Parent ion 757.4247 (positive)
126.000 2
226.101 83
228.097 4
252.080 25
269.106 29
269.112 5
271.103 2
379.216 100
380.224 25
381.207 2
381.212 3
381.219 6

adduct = [2M+H]+
formula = C19H30N4O2S
fragments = 379.216 C19H31N4O2S+; 269.106 C11H17N4O2S+; 252.080 C11H14N3O2S+; 226.101 C10H16N3OS+
smiles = Cc1ncsc1C(=O)NC1CCN(C(=O)NC2CCCCCCC2)CC1
instrument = Bruker timsTOF Pro 2
collision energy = 40 eV
ccs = 281.9
